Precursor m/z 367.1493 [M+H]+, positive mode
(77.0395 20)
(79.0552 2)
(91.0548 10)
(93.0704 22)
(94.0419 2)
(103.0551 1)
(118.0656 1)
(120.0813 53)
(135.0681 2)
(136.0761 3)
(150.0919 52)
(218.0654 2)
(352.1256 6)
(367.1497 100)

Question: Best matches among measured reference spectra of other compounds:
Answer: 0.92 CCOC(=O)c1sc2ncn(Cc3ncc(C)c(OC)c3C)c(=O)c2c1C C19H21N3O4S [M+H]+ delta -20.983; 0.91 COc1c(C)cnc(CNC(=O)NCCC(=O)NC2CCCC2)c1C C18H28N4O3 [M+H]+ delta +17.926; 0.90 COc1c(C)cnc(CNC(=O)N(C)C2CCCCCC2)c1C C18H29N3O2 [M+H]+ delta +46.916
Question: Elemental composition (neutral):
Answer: C16H17F3N6O
Question: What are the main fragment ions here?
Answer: 150.0919 C9H12NO+; 120.0813 C8H10N+; 91.0548 C7H7+
Question: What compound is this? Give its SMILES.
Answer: n1c(C(F)(F)F)cc(N(C)Cc2ncc(C)c(OC)c2C)n2ncnc12
Question: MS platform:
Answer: Bruker timsTOF Pro 2
Question: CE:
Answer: 20/40/60 eV combined
Question: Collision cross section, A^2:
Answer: 183.9
